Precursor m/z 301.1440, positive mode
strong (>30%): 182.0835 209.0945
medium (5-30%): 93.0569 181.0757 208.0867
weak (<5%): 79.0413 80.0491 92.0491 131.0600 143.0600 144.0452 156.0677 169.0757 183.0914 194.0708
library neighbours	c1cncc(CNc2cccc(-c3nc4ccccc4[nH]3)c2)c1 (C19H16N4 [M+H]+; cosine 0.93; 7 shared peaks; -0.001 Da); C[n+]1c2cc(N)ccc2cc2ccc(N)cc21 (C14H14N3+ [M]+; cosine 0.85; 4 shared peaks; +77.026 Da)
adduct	[M+H]+
neutral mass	300.1375
formula	C19H16N4
name	4-{imidazo[1,2-a]pyridin-2-yl}-N-[(pyridin-3-yl)methyl]aniline
smiles	c1cncc(CNc2ccc(-c3cn4ccccc4n3)cc2)c1
instrument	Orbitrap ID-X
collision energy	60% (normalized)
